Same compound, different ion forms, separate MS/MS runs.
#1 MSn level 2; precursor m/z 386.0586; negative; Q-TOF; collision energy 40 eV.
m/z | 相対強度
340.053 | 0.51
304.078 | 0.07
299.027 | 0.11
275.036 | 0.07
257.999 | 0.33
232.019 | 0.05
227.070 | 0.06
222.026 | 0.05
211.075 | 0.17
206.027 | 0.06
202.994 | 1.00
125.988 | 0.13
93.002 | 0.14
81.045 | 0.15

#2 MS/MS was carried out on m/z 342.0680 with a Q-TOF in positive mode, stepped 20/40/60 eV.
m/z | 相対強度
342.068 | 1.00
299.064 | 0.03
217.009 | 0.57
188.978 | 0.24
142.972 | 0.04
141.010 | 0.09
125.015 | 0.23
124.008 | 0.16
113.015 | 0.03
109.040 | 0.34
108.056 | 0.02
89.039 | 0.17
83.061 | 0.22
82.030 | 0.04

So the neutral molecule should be 341.0604 from 386.0586 as [M+HCOO]-, 341.0607 from 342.0680 as [M+H]+.
What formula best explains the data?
C14H16ClN3O3S
Exercise: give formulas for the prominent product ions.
from the [M+HCOO]- precursor, 340.053 C14H15ClN3O3S-; 257.999 C10H9ClNO3S-; 202.994 C8H8ClO2S-; 93.002 C2H5O2S-; 81.045 C4H5N2-
Which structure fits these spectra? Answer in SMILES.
CCS(=O)(=O)c1cc(Cl)cc(CNC(=O)c2cnn(C)c2)c1
